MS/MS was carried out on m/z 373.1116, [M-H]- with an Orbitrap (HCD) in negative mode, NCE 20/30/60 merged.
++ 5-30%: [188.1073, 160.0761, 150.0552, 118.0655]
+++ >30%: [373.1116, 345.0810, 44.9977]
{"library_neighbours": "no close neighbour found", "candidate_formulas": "C20H20ClFN2O2 (-2.3 ppm), C14H23N4O4PS (+3.0 ppm), C13H20ClFN8S (-4.1 ppm); 63 CHNOPSFCl formulas within 5 ppm", "formula": "C20H20ClFN2O2", "fragments": "345.0810 C18H15ClFN2O2-, 188.1073 C12H14NO-, 160.0761 C10H10NO-, 118.0655 C8H8N-", "neutral_losses": "C2H4 (ethylene) to 345.0810", "rdbe": "11", "groups": "amide; benzene ring; aryl fluoride; aryl chloride", "name": "N-[(3-CHLORO-4-FLUOROPHENYL)METHYL]-1-(4-ACETAMIDOPHENYL)CYCLOBUTANE-1-CARBOXAMIDE", "smiles": "CC(=O)Nc1ccc(C2(C(=O)NCc3ccc(F)c(Cl)c3)CCC2)cc1"}
